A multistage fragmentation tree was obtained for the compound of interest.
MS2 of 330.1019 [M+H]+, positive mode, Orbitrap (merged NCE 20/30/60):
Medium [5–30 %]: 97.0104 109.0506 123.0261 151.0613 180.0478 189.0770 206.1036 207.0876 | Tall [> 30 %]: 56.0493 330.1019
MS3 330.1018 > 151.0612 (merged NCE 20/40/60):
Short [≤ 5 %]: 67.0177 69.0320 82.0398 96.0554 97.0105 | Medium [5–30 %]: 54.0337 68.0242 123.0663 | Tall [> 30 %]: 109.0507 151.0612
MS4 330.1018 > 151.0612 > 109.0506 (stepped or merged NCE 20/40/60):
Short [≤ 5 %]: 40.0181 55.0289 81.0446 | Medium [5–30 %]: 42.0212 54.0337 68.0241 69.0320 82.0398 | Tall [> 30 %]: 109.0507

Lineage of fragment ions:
C15H16N5O2S+ -(C9H9NOS)-> C6H7N4O+ -(C2H2O)-> C4H5N4+
Question: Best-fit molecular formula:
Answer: C15H15N5O2S
Question: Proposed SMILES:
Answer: Cc1cc(OC2CN(C(=O)Cc3ccsc3)C2)n2ncnc2n1
Question: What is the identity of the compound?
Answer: 1-[3-({5-methyl-[1,2,4]triazolo[1,5-a]pyrimidin-7-yl}oxy)azetidin-1-yl]-2-(thiophen-3-yl)ethan-1-one
